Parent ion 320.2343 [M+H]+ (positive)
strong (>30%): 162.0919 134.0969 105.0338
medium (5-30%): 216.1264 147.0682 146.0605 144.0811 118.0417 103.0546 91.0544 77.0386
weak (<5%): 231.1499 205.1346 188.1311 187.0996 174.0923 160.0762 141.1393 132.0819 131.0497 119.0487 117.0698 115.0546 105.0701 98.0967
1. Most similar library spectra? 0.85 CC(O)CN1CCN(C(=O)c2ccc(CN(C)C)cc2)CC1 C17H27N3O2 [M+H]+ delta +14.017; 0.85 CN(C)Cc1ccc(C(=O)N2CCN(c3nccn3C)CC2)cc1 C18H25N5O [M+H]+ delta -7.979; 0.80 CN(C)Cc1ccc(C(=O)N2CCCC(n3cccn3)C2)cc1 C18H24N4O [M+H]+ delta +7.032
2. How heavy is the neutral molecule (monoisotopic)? 319.2260
3. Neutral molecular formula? C18H29N3O2
4. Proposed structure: OC(C)(C)CN1CCN(C(=O)c2ccc(CN(C)C)cc2)CC1
5. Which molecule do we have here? 1-(4-{4-[(dimethylamino)methyl]benzoyl}piperazin-1-yl)-2-methylpropan-2-ol
6. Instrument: Bruker timsTOF Pro 2
7. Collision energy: 40 eV
